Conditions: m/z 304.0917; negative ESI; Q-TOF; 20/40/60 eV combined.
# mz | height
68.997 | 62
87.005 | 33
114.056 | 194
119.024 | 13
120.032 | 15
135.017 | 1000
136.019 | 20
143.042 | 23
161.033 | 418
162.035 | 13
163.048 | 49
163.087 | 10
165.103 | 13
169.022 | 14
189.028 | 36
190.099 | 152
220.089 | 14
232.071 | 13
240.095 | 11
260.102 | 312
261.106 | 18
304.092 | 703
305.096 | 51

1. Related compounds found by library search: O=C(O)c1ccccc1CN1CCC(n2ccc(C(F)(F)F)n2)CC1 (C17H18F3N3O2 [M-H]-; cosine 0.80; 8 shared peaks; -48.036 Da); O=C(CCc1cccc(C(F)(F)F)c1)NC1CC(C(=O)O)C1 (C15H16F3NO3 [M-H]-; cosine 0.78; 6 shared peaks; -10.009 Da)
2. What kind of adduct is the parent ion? [M-H]-
3. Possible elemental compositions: C7H20FN5O3S2 (-0.6 ppm), C12H14F3N3O3 (+0.8 ppm), C10H11N9O3 (+1.6 ppm), C8H13F2N9S (+2.3 ppm); 42 CHNOPSFCl formulas within 10 ppm
4. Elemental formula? C12H14F3N3O3
5. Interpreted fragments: 260.102 C11H13F3N3O-, 190.099 C10H12N3O-, 161.033 C6H4F3N2-, 135.017 C4H2F3N2-, 114.056 C5H8NO2-
6. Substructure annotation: carboxylic acid, amide, pyrrolidine, pyrazole, trifluoromethyl
7. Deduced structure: CC(C(=O)N1CCCC1C(=O)O)n1ccc(C(F)(F)F)n1
